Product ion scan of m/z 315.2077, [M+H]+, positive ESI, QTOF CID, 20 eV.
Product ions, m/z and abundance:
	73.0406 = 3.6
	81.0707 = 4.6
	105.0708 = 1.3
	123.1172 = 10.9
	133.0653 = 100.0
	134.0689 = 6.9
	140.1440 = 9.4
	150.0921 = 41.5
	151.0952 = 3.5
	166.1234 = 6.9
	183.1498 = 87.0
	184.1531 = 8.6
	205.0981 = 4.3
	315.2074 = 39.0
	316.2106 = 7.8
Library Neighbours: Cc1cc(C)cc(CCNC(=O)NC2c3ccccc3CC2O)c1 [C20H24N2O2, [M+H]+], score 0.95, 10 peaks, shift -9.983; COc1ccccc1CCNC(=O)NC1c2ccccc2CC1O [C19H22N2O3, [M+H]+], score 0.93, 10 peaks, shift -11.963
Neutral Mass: 314.1994
Formula: C19H26N2O2
Smiles: O=C(NCCC1=CCCCCC1)NC1c2ccccc2CC1O
